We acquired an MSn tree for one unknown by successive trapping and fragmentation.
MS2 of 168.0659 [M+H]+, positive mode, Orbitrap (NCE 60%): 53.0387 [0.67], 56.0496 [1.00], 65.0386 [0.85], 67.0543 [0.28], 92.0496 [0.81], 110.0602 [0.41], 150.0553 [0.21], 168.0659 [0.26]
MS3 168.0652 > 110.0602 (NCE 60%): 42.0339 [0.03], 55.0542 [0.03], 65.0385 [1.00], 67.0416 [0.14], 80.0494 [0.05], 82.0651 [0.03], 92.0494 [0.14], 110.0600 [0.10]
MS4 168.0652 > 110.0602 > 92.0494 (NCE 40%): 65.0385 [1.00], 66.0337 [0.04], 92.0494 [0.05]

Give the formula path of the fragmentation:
C8H10NO3+ -(C2H2O2)-> C6H8NO+ -(H2O)-> C6H6N+
Formula	C8H9NO3
Smiles	O=c1c(C(=O)O)ccc(C)n1C
